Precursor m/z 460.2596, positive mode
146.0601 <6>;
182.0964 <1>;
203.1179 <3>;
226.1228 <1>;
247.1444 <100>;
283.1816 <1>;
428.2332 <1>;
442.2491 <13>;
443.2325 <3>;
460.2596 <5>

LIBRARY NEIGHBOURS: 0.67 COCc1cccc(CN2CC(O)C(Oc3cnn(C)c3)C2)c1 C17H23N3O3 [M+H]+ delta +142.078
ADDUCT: [M+H]+
CANDIDATE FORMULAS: C28H33N3O3 (+0.3 ppm), C20H43ClFN3OS2 (+0.7 ppm), C13H31F6N9O2 (+4.0 ppm), C28H36ClF2N (+4.1 ppm); 56 CHNOPSFCl formulas within 5 ppm
FORMULA: C28H33N3O3
FRAGMENTS: 443.2325 C28H31N2O3+; 442.2491 C28H32N3O2+; 247.1444 C14H19N2O2+; 146.0601 C9H8NO+
NEUTRAL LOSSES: H3N (ammonia) to 443.2325; H2O (water) to 442.2491
SMILES: COCc1ccc(-c2ccc(N(CC(N)C(C)OC)C(=O)C3CC3c3ccccn3)cc2)cc1
INSTRUMENT: Orbitrap ID-X
COLLISION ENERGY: NCE 20%
